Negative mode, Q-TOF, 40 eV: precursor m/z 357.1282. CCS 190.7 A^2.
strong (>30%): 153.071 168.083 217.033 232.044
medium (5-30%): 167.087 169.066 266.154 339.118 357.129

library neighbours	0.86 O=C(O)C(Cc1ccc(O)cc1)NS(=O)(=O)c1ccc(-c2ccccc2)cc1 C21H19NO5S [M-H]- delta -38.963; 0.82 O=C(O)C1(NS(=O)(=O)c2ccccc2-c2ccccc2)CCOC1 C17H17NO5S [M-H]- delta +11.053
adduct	[M-H]-
formula	C19H22N2O3S
neutral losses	H2O (water) to 339.118
rdbe	10
groups	amide, sulfonamide, benzene ring
smiles	NC(=O)C1CCCCC1NS(=O)(=O)c1ccc(-c2ccccc2)cc1
